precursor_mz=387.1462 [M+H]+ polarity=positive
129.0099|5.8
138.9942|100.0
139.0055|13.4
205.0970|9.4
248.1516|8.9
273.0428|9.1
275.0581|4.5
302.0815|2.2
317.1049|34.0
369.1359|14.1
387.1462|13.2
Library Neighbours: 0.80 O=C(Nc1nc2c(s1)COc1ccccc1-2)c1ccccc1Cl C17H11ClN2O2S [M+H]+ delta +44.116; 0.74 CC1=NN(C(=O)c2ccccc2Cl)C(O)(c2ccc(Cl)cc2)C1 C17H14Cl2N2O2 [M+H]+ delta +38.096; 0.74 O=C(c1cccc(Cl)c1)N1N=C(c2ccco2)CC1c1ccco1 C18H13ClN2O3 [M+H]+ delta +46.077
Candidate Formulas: C21H23ClN2O3 (-2.1 ppm), C15H28Cl2N2O5 (+3.6 ppm), C16H25F3O5S (+3.7 ppm); 62 CHNOPSFCl formulas within 5 ppm
Formula: C21H23ClN2O3
Fragments: 369.1359 C21H22ClN2O2+; 317.1049 C17H18ClN2O2+; 275.0581 C14H12ClN2O2+; 273.0428 C14H10ClN2O2+; 248.1516 C14H20N2O2+; 205.0970 C11H13N2O2+; 138.9942 C7H4ClO+
Rdbe: 11
Smiles: C(C)CN1C(=O)C(C)(C)COc2ccc(NC(=O)c3ccc(Cl)cc3)cc21
Instrument: Orbitrap ID-X
Collision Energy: stepped or merged NCE 20/30/60
